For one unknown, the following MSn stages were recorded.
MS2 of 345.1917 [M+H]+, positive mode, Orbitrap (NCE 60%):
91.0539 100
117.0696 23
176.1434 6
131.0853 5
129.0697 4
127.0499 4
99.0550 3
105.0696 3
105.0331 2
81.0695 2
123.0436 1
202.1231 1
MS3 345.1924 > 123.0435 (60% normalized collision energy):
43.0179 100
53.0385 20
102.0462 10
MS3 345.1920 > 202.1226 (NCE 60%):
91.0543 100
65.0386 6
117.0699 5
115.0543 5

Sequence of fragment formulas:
C18H25N4O3+ -(C5H9N3O2)-> C13H16NO+
- Chemical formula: C18H24N4O3
- Name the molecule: 4-benzyl-N-[2-(2,5-dioxoimidazolidin-1-yl)ethyl]piperidine-1-carboxamide
- Structure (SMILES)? O=C(NCCN1C(=O)CNC1=O)N1CCC(Cc2ccccc2)CC1
